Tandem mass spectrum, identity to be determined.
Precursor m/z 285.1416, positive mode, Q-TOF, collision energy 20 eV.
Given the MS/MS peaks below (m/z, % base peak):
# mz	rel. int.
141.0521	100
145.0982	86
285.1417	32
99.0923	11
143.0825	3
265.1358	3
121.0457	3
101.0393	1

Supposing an [M+H]+ ion, M works out to 285.1416 - 1.0073 = 284.1343 Da.
The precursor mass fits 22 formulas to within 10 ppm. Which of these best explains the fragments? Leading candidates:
C9H16N8O3 -0.7 ppm, 49%
C9H24N4O2S2 +0.9 ppm, 95%
C14H18F2N2O2 +2.4 ppm, 98%
C7H15F3N8O +7.9 ppm, 55%
Of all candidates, C14H18F2N2O2 explains the product ions best (+2.4 ppm, RDBE 6).
Annotated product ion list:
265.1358 C14H18FN2O2+, loss of hydrogen fluoride (FH)
145.0982 C6H13N2O2+, loss of C8H6F2
143.0825 C6H11N2O2+, loss of C8H8F2
141.0521 C8H7F2+, loss of C6H12N2O2
99.0923 C5H11N2+, loss of C9H8F2O2
Which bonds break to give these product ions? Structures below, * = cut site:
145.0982 *N1CCN(CC(=O)O)CC1
143.0825 *N1CCN(CC(=O)O)CC1
141.0521 *C(C)c1ccc(F)cc1F
99.0923 *CN1CCN(*)CC1
Record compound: 2-{4-[1-(2,4-difluorophenyl)ethyl]piperazin-1-yl}acetic acid [C14H18F2N2O2] C(=O)(O)CN1CCN(C(C)c2ccc(F)cc2F)CC1
Isomeric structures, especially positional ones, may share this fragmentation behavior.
